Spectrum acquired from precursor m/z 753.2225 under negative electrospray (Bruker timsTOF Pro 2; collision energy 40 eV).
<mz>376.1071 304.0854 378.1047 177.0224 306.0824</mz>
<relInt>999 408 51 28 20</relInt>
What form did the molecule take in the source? [2M-H]-
What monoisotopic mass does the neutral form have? 377.1142
MolecularFormula: C18H20ClN3O4
Annotated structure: O=C(O)CCN(C(=O)c1cnn(-c2ccc(Cl)cc2)c1)C1CCOCC1
